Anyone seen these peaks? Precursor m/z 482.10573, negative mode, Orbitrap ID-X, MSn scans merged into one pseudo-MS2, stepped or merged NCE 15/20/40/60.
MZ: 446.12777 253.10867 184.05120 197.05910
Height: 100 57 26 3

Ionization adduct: [M+Cl]-. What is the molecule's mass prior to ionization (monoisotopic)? 447.1365. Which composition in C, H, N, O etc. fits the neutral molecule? C23H21N5O3S. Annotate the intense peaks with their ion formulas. 446.12777 C23H20N5O3S-, 253.10867 C14H13N4O-. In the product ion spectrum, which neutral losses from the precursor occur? ClH (hydrogen chloride) to 446.12777. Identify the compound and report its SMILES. S=C(NCc1ccc2c(c1)OCO2)N1CCN(c2ncnc3c2oc2ccccc23)CC1. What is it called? Amuvatinib.
